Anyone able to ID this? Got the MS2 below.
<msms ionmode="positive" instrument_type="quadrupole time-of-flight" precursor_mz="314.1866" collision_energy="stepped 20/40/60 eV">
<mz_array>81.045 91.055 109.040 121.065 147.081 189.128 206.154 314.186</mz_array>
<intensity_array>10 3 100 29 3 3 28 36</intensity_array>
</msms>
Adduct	[M+H]+
Formula	C18H23N3O2
Smiles	COc1ccc(C2CCCCCN2C(=O)c2c[nH]c(C)n2)cc1
